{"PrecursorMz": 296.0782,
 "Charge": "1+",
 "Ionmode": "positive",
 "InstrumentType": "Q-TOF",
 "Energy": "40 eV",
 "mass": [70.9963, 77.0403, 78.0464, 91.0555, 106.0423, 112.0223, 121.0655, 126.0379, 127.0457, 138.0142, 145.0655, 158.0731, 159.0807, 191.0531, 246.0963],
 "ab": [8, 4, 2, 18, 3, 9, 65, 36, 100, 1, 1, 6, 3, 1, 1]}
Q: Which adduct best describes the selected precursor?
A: [M+H]+
Q: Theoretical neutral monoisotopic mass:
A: 295.0701
Q: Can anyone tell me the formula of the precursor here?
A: C14H18NO2S2+
Q: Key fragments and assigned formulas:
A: 127.0457 C6H9NS+; 126.0379 C6H8NS+; 121.0655 C8H9O+
Q: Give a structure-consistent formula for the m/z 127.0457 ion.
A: C6H9NS+
Q: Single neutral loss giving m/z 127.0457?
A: C8H9O2S
Q: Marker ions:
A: 91.0555 = benzyl/tropylium, 77.0403 = phenyl
Q: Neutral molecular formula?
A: C14H17NO2S2
Q: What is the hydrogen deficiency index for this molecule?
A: 7
Q: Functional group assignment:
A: methoxy, benzene ring, thiazole
Q: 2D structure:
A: CCc1nc(CS(=O)Cc2cccc(OC)c2)cs1
